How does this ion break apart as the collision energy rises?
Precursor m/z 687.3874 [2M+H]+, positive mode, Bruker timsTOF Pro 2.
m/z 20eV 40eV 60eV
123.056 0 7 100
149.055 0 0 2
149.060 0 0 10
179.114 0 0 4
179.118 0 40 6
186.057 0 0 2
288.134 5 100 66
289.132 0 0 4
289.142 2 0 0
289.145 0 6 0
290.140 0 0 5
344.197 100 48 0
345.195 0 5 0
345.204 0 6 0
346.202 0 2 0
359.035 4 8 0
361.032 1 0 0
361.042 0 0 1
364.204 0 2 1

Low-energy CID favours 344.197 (C19H26N3O3+), whereas high-energy CID favours 123.056 (C6H7N2O+).
Molecular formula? C19H25N3O3
Canonical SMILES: CCc1c(C(=O)NCCc2ccc3c(c2)OCO3)cnn1C(C)(C)C
